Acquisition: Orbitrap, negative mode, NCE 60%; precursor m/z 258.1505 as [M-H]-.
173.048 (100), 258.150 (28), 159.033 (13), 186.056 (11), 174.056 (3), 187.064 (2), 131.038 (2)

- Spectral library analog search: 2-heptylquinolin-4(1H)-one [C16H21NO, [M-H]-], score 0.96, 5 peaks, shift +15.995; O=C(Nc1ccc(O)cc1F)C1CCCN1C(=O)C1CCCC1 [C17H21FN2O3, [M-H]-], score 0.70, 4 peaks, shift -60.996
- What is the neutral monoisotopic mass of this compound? 259.1572
- What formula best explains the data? C16H21NO2
- Formula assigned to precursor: C16H20NO2-
- For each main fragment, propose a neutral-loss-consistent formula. 186.056 C11H8NO2-; 173.048 C10H7NO2-; 159.033 C9H5NO2-
- Chemical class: Organoheterocyclic compounds / Quinolines and derivatives
- What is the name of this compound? 2-HEPTYL-3-HYDROXY-4-QUINOLONE
- Structure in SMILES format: CCCCCCCc1[nH]c2ccccc2c(=O)c1O
- Family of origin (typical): Pseudomonadaceae
